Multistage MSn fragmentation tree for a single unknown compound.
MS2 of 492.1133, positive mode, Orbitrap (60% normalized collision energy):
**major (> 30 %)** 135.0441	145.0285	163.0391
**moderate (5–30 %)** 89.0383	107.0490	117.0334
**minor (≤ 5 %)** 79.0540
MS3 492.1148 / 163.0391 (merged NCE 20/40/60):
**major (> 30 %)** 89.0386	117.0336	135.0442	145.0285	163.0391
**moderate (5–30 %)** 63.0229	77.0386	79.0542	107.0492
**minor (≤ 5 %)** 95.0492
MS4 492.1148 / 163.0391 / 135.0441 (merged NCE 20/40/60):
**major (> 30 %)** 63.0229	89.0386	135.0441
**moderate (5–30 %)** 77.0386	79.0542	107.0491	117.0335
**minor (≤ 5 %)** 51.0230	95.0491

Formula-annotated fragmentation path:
C22H22NO12+, minus C13H15NO9 gives C9H7O3+, minus CO gives C8H7O2+
1. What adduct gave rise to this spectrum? [M+NH4]+
2. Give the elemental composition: C22H18O12
3. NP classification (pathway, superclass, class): Shikimates and Phenylpropanoids; Phenylpropanoids (C6-C3); Cinnamic acids and derivatives
4. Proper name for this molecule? Chicoric acid
5. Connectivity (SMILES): O=C(C=Cc1ccc(O)c(O)c1)OC(C(=O)O)C(OC(=O)C=Cc1ccc(O)c(O)c1)C(=O)O
